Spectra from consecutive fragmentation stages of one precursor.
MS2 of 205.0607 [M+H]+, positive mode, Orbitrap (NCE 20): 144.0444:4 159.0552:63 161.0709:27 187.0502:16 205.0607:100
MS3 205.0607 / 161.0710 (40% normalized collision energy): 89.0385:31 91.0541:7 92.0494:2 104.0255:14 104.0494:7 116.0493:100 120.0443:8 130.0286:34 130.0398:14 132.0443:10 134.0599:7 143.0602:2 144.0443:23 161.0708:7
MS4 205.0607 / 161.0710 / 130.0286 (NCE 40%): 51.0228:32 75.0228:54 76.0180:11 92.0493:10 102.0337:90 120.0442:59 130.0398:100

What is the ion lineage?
C10H9N2O3+, minus CO2 gives C9H9N2O+, minus CH5N gives C8H4NO+
Formula: C10H8N2O3
Smiles: O=C(O)Cc1n[nH]c(=O)c2ccccc12
